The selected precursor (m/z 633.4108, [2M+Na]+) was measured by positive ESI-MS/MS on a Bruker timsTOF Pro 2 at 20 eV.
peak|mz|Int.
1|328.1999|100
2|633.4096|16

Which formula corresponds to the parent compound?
C17H27N3O2
Precursor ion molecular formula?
C34H54N6NaO4+
